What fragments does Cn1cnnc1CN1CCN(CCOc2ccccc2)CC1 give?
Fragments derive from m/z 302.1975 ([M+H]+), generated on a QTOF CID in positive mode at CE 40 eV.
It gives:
above 30% of base peak at m/z 98.084 [C5H10N2+]; 126.115 [C7H14N2+]; 176.108 [C11H14NO+]; 219.150 [C13H19N2O+].
5-30% at m/z 97.076 [C5H9N2+]; 97.089 [C6H11N+]; 111.092 [C6H11N2+]; 204.126 [C10H14N5+].
